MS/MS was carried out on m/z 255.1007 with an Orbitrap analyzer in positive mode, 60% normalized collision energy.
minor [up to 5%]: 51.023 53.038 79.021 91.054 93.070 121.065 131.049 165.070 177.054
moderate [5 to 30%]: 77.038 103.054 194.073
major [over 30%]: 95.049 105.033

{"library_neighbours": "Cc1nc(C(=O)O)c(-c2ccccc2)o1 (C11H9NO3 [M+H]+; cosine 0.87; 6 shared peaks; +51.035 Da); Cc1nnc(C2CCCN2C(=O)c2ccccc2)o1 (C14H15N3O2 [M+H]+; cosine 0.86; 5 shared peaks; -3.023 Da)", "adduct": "[M+H]+", "formula": "C16H14O3", "precursor_ion": "C16H15O3+", "fragments": "105.033 C7H5O+, 103.054 C8H7+, 77.038 C6H5+", "smiles": "CC(C(=O)O)c1cccc(C(=O)c2ccccc2)c1", "name": "Dexketoprofen"}
